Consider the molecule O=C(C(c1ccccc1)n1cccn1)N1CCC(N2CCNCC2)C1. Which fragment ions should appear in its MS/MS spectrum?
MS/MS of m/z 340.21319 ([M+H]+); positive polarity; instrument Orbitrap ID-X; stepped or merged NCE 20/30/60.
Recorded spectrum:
strong (>30%): 125.10722 [C7H13N2+] 340.21273 [C19H26N5O+] 154.13385 [C8H16N3+] 272.17589 [C16H22N3O+]
medium (5-30%): 84.06807 [C4H8N2+] 91.05400 [C7H7+] 158.09645 [C11H12N+] 87.09157 [C4H11N2+]
